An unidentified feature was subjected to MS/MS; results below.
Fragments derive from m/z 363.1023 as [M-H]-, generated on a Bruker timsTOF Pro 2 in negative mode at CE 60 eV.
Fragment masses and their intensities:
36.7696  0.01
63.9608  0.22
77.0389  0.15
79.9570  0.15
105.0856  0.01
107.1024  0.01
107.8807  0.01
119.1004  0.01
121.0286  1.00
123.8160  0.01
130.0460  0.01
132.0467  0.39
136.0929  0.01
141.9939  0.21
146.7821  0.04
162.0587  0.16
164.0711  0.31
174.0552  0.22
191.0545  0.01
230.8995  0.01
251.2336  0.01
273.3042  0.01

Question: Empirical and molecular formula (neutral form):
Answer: C17H20N2O5S
Question: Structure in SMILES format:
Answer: O=C(c1ccccc1)N1CCOC(CS(=O)(=O)NCc2ccco2)C1
